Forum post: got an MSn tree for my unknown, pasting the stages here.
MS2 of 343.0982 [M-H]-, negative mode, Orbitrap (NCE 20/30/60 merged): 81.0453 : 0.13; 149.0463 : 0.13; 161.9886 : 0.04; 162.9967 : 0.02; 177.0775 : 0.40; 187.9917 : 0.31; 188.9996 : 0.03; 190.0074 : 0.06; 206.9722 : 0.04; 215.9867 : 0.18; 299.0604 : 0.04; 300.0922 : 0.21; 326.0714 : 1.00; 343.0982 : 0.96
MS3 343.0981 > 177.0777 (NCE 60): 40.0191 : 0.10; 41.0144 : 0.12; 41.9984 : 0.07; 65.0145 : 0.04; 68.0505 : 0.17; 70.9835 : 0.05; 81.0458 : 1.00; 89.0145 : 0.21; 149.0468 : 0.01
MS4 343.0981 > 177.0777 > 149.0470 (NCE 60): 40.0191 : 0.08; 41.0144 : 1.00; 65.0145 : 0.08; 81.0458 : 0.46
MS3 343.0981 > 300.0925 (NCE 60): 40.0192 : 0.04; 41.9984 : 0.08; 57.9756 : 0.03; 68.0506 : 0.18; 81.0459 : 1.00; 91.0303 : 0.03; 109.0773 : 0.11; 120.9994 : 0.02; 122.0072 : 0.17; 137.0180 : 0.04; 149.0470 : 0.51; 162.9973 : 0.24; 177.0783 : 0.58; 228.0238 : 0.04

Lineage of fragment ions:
C15H15N6O2S- -(CHNO)-> C14H14N5OS-
Q: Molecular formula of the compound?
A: C15H16N6O2S
Q: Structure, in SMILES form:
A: c1c(C)nn(CC)c1C(=O)Nc1nc(-c2c[nH]c(C(N)=O)c2)cs1
